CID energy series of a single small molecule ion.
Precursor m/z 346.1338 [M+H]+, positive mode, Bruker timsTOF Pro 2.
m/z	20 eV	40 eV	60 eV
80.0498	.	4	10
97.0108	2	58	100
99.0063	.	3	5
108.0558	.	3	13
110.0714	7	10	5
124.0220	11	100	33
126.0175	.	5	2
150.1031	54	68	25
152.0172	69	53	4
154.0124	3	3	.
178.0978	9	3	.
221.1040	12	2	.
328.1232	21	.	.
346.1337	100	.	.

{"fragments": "328.1232 C16H18N5OS+, 221.1040 C10H13N4O2+, 152.0172 C7H6NOS+, 150.1031 C8H12N3+, 124.0220 C6H6NS+, 108.0558 C5H6N3+, 80.0498 C5H6N+", "formula": "C16H19N5O2S", "smiles": "Cn1ccc(N2CCCC(NC(=O)c3scnc3C3CC3)C2=O)n1"}
